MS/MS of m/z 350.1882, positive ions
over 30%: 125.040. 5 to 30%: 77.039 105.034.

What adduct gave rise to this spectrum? [M+H]+
Formula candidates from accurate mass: C18H24FN3O3 (+2.2 ppm), C18H24F5N (-5.6 ppm), C13H24F5N3O2 (+5.9 ppm); 39 CHNOPSFCl formulas within 10 ppm
Based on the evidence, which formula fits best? C18H24FN3O3
Exercise: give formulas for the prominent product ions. 125.040 C7H6FO+
Functional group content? amide, lactam, tertiary amine, benzene ring, aryl fluoride
Top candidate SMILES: CCOc1ccc(CN2CC(N3CC(C(=O)NC)CC3=O)C2)cc1F
Instrument: Bruker timsTOF Pro 2
Which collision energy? 60 eV
Collision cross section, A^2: 188.1
